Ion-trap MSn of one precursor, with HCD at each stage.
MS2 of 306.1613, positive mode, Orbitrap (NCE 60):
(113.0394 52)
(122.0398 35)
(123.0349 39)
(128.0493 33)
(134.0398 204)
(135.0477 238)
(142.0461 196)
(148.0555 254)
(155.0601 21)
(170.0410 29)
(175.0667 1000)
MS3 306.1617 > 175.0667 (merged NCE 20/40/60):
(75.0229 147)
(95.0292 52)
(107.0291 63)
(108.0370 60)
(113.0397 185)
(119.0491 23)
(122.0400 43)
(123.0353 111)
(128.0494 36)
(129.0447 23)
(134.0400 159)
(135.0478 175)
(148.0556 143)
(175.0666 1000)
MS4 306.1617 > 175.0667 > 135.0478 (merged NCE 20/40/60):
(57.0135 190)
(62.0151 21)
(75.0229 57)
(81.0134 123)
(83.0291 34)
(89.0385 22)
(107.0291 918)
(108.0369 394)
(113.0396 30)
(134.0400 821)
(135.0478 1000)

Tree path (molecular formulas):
C16H21FN3O2+ -(C6H13NO2)-> C10H8FN2+ -(C2H2N)-> C8H6FN+
adduct	[M+H]+
formula	C16H20FN3O2
smiles	OCCC1COCCN1Cc1ccn(-c2cccc(F)c2)n1
